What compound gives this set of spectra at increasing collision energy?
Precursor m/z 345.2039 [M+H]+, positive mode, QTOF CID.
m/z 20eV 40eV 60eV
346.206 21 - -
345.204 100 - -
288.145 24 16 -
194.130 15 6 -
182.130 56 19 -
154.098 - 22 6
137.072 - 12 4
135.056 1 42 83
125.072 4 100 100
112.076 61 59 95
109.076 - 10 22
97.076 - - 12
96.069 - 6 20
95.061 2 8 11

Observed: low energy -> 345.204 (C17H25N6O2+) base peak; high energy -> 125.072 (C6H9N2O+) base peak.
Formula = C17H24N6O2
Smiles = CN1CCOC(CNC(=O)c2n[nH]c3c2CCC3)C1c1cncn1C
